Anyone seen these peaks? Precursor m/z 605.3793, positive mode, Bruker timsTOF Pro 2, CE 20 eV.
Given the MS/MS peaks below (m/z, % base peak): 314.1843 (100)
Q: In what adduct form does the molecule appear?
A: [2M+Na]+
Q: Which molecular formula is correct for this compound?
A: C16H25N3O2
Q: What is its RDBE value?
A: 6
